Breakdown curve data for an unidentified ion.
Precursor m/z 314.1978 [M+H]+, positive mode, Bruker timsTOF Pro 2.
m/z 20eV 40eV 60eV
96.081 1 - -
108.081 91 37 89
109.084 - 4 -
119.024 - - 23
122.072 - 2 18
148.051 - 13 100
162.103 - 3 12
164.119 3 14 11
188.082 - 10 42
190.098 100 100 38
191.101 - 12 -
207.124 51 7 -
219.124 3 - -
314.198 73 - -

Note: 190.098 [C10H12N3O+] is the top peak at low CE, replaced by 148.051 [C7H6N3O+] once the energy is high.
- What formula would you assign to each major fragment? 207.124 C10H15N4O+, 190.098 C10H12N3O+, 188.082 C10H10N3O+, 164.119 C9H14N3+, 162.103 C9H12N3+, 148.051 C7H6N3O+, 122.072 C6H8N3+, 119.024 C6H3N2O+
- Candidate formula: C17H23N5O
- Putative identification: 3-[(1,5-dimethyl-1H-pyrrol-2-yl)methyl]-1-[6-(pyrrolidin-1-yl)pyridin-3-yl]urea
- Structure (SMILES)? Cc1ccc(CNC(=O)Nc2ccc(N3CCCC3)nc2)n1C
